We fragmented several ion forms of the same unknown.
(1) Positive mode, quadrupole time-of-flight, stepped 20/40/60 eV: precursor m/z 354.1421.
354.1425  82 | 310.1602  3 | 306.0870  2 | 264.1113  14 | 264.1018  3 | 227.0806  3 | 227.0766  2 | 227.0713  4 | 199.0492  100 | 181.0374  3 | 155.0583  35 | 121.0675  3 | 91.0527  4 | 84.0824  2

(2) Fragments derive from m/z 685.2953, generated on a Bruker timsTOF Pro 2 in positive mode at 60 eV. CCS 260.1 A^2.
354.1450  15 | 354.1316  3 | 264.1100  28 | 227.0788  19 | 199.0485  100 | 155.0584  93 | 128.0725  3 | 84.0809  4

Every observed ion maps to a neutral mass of 331.1529 from 354.1421 as [M+Na]+; 331.1530 from 685.2953 as [2M+Na]+.
{"formula": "C17H21N3O4", "fragments": "from the [2M+Na]+ precursor, 264.1100 C14H15N3NaO+; 227.0788 C11H12N2NaO2+; 199.0485 C9H8N2NaO2+; 155.0584 C8H8N2Na+; 84.0809 C5H10N+", "smiles": "CCOC(=O)N1CCC(OC(=O)c2cn3ccc(C)cc3n2)CC1", "name": "ethyl 4-{7-methylimidazo[1,2-a]pyridine-2-carbonyloxy}piperidine-1-carboxylate"}
